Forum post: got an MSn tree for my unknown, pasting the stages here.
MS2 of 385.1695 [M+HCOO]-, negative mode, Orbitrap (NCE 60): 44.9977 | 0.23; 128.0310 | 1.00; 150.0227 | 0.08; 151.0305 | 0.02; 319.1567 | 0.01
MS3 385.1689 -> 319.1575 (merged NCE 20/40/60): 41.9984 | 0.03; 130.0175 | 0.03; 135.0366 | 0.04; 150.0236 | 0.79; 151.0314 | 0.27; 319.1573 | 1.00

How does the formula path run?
C17H23F2N4O4- -(CH3FO2)-> C16H20FN4O2-
What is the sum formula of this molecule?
C16H22F2N4O2
Predicted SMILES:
CN(C)C(=O)N1CCC(CNC(=O)Nc2c(F)cccc2F)CC1
